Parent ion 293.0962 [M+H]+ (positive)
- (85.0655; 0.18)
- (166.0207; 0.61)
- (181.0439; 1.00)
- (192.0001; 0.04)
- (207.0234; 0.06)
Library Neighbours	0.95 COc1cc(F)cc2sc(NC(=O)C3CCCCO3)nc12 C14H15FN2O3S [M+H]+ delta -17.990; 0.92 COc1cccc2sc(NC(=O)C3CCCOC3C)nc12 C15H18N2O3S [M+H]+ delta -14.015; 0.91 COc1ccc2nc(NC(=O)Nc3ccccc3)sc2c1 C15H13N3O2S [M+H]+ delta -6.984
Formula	C14H16N2O3S
Fragments	207.0234 C9H7N2O2S+, 192.0001 C8H4N2O2S+, 181.0439 C8H9N2OS+, 166.0207 C7H6N2OS+, 85.0655 C5H9O+
Smiles	COc1cccc2sc(NC(=O)C3CCCCO3)nc12
Instrument	Bruker timsTOF Pro 2
Collision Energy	40 eV
Ccs	166.9
